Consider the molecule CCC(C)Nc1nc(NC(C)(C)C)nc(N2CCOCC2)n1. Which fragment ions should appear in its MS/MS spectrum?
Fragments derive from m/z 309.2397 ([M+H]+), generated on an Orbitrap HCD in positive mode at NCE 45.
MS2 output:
- +++, >30%: 197.1145 [C7H13N6O+] / 253.1770 [C11H21N6O+]
- ++, 5-30%: 153.0883
- +, <5%: 57.0699 [C4H9+] / 111.0665
